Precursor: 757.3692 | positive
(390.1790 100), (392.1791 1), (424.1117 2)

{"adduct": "[2M+Na]+", "neutral_mass": "367.1896", "formula": "C21H25N3O3", "instrument": "Bruker timsTOF Pro 2", "collision_energy": "40 eV", "ccs": "268.6"}
